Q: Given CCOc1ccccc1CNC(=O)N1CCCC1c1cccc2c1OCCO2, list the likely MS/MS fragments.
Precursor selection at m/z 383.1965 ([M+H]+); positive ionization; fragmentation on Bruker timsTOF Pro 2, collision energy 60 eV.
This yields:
77.0389 10 C6H5+
91.0545 100 C7H7+
107.0497 24 C7H7O+
115.0545 16 C9H7+
117.0703 24 C9H9+
135.0444 10 C8H7O2+
135.0811 12 C9H11O+
145.0651 11 C10H9O+
149.0605 34 C9H9O2+
163.0398 31
174.0683 31 C11H10O2+
189.0917 31 C12H13O2+
